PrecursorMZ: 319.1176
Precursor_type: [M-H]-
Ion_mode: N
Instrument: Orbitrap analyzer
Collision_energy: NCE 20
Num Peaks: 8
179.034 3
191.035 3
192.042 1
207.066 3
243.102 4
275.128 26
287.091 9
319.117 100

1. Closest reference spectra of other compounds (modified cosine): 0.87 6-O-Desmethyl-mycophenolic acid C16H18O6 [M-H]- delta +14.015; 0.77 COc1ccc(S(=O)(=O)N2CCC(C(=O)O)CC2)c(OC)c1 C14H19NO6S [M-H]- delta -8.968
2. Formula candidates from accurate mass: C16H15F3N4 (0.0 ppm), C13H24F4S2 (-2.1 ppm), C17H20O6 (-3.5 ppm); 27 CHNOPSFCl formulas within 5 ppm
3. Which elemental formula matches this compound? C17H20O6
4. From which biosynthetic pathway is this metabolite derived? Polyketides / Cyclic polyketides / Phthalide derivatives
5. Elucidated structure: COc1c(C)c2c(c(O)c1CC=C(C)CCC(=O)O)C(=O)OC2
6. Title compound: mycophenolic acid
